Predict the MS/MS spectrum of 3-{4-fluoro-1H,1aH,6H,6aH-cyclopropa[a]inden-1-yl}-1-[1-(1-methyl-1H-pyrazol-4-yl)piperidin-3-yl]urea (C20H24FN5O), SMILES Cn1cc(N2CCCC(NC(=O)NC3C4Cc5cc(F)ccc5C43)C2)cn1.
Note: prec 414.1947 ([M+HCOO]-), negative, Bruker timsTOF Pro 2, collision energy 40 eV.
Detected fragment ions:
162.073 91
163.076 47
169.120 2
195.053 2
205.108 100
244.155 2
